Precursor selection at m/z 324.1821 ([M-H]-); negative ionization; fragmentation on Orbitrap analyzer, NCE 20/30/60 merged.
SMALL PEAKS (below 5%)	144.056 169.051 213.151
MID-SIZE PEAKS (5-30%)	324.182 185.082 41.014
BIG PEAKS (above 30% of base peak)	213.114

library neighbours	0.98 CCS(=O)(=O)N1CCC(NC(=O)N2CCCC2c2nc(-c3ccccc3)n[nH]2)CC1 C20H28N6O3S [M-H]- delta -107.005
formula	C18H23N5O
rdbe	10
smiles	O=C(NC1CCCC1)N1CCCC1c1nc(-c2ccccc2)n[nH]1
